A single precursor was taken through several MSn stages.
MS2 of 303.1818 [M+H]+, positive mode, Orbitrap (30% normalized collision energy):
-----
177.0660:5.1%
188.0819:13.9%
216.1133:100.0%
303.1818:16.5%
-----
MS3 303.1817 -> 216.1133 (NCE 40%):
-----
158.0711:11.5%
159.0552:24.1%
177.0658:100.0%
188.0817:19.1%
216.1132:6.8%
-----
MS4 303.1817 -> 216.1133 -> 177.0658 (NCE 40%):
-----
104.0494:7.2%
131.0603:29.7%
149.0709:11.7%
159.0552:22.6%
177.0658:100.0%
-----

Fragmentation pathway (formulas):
C16H23N4O2+ -(C4H9NO)-> C12H14N3O+
formula	C16H22N4O2
smiles	Cc1ccn2cc(C(=O)NCCCN3CCOCC3)nc2c1
